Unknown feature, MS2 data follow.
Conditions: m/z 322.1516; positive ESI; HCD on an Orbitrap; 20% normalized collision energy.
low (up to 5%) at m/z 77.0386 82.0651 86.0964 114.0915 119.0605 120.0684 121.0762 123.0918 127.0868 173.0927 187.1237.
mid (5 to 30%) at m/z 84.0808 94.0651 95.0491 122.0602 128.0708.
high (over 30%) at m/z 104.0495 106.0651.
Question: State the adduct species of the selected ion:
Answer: [M+H]+
Question: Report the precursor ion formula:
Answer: C14H20N5O4+
Question: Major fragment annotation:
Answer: 128.0708 C6H10NO2+, 106.0651 C7H8N+, 104.0495 C7H6N+, 95.0491 C6H7O+, 84.0808 C5H10N+
Question: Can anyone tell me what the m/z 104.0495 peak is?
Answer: C7H6N+
Question: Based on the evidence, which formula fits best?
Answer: C14H19N5O4
Question: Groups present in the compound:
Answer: carboxylic acid; primary amine; carbamate; benzene ring
Question: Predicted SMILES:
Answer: [N-]=[N+]=Nc1ccccc1COC(=O)NCCCCC(N)C(=O)O
